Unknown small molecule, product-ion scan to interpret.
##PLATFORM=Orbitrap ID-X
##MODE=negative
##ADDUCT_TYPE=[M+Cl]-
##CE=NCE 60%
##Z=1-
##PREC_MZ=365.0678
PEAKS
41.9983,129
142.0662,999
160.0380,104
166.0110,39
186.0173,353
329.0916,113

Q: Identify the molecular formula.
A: C18H13F3N2O
Q: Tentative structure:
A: Cc1nc2ccccc2cc1C(=O)Nc1ccc(C(F)(F)F)cc1
